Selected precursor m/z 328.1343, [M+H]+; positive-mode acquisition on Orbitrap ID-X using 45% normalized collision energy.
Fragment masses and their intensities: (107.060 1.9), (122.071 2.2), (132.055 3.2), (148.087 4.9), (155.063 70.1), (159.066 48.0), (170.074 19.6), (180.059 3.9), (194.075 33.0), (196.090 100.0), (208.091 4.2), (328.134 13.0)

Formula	C15H17N7S
Groups	aniline nitrogen; nitrile; thioether; pyrimidine
Smiles	C1(N(C)c2cc(C)nc(SC)n2)CN(c2nccnc2C#N)C1
Name	3-(3-{methyl[6-methyl-2-(methylsulfanyl)pyrimidin-4-yl]amino}azetidin-1-yl)pyrazine-2-carbonitrile
